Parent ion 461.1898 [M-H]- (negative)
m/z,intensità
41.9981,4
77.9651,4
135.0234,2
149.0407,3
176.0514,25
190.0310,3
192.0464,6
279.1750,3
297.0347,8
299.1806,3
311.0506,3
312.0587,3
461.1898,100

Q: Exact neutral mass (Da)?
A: 462.1989
Q: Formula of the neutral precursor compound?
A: C24H31FN2O4S
Q: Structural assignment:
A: O=C(NS(=O)(=O)N1CCC1)c1cc(C2CC2)c(OCC23CC4CC(CC(C4)C2)C3)cc1F
Q: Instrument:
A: Orbitrap ID-X
Q: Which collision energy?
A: NCE 20/60 merged
